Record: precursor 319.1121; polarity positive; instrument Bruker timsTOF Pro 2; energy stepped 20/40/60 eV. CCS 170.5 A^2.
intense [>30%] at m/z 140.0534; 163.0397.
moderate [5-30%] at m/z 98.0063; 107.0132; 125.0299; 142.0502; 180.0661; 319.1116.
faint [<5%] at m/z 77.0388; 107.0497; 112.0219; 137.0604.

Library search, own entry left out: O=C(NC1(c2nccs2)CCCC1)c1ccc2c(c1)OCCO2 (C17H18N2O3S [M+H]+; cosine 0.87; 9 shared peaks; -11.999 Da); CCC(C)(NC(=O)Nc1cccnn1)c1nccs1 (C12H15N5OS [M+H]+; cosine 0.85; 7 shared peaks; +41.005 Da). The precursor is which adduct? [M+H]+. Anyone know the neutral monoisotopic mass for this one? 318.1038. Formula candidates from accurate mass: C16H18N2O3S (+3.2 ppm), C11H19ClN6OS (+5.9 ppm), C9H18F3N4O3P (-6.4 ppm), C10H19N6O2PS (+6.4 ppm), C11H16F2N6OS (-8.2 ppm); 65 CHNOPSFCl formulas within 10 ppm. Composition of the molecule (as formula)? C16H18N2O3S. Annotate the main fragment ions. 180.0661 C9H10NO3+, 163.0397 C9H7O3+, 140.0534 C7H10NS+, 125.0299 C6H7NS+, 107.0132 C6H3O2+. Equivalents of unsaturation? 9. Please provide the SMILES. CCC(C)(NC(=O)c1cccc2c1OCCO2)c1nccs1. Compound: N-[2-(1,3-thiazol-2-yl)butan-2-yl]-2,3-dihydro-1,4-benzodioxine-5-carboxamide.
